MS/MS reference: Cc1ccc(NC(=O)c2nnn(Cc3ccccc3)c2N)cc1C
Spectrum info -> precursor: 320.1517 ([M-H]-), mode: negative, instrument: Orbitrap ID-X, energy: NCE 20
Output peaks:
[
(131.0608, 9%)
(145.0762, 10%)
(171.0553, 7%)
(173.0824, 100%)
(188.0818, 6%)
(201.0896, 5%)
(250.1227, 6%)
(320.1507, 60%)
]
